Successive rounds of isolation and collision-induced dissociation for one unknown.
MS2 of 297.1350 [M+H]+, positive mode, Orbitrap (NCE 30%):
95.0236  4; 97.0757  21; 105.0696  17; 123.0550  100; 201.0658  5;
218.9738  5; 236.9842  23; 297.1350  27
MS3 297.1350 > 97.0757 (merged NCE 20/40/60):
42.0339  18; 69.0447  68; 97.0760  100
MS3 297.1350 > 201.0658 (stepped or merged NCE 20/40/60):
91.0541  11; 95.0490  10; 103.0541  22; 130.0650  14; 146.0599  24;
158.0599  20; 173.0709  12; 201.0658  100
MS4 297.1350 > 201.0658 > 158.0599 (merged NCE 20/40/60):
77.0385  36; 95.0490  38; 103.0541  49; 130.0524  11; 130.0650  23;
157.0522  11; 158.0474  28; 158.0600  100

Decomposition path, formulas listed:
C16H17N4O2+ -(C11H8N2O2)-> C5H9N2+
C16H17N4O2+ -(C5H8N2)-> C11H9N2O2+ -(CHNO)-> C10H8NO+
- Which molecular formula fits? C16H16N4O2
- Connectivity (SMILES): CCn1cc(C(=O)Nc2cc(-c3ncco3)ccc2C)cn1
